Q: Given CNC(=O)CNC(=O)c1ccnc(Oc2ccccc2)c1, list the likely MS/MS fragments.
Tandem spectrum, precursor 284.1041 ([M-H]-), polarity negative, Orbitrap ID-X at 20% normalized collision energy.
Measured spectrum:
113.035; 100.0 [C4H5N2O2-] / 284.103; 87.0 [C15H14N3O3-] / 227.082; 9.3 [C13H11N2O2-] / 253.061; 6.9 [C14H9N2O3-] / 85.040; 6.2 [C3H5N2O-] / 93.034; 4.9 [C6H5O-] / 170.060; 3.4 [C11H8NO-] / 41.998; 2.9 [CNO-]
